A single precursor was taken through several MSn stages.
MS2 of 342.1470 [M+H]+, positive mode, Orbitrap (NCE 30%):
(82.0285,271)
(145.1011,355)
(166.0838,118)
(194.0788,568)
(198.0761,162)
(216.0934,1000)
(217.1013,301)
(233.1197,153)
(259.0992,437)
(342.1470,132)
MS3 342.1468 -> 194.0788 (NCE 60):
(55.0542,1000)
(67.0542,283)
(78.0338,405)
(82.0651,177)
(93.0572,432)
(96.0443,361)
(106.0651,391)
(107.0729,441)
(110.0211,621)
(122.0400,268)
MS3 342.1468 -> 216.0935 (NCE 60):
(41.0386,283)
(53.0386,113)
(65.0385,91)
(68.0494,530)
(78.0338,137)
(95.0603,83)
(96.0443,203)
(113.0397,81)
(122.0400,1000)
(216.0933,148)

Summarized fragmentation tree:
C16H17FN7O+ -(C4H6N4O)-> C12H11FN3+
Question: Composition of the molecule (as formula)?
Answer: C16H16FN7O
Question: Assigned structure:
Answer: Cn1nncc1C(=O)NC1CCc2nnc(-c3ccc(F)cc3)n2C1
